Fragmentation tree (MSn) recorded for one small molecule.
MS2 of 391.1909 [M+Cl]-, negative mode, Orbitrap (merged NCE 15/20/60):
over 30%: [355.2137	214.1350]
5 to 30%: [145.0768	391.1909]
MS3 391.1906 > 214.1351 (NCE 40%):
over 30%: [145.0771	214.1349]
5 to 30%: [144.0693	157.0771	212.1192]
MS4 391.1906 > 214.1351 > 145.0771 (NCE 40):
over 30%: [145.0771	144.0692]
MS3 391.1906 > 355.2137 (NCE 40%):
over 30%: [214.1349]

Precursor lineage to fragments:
C20H28ClN4O2- -(C7H12ClNO2)-> C13H16N3- -(C4H7N)-> C9H9N2-
C20H28ClN4O2- -(ClH)-> C20H27N4O2-
1. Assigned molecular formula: C20H28N4O2
2. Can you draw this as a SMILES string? CCNC(=O)CCCC(=O)N1CCCC(c2nc3ccc(C)cc3[nH]2)C1
3. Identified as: N-ethyl-5-[3-(5-methyl-1H-1,3-benzodiazol-2-yl)piperidin-1-yl]-5-oxopentanamide
